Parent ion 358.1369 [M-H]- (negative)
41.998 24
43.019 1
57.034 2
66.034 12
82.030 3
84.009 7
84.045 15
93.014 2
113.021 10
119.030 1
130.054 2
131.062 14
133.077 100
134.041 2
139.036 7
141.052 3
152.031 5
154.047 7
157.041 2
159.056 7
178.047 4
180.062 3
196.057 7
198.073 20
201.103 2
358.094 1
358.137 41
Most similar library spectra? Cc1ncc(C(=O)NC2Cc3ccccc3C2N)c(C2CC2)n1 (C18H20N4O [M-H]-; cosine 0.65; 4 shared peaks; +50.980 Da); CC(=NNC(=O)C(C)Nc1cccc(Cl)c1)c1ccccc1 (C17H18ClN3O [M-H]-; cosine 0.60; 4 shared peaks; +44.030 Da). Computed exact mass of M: 359.1445. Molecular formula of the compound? C19H19F2N3O2. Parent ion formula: C19H18F2N3O2-. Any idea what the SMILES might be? O=C(Nc1ccc2c(n1)CCC2)N1CC(O)CC1c1ccc(F)c(F)c1. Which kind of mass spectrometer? Orbitrap ID-X, MSn scans merged into one pseudo-MS2. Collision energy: stepped or merged NCE 20/30/40/60.
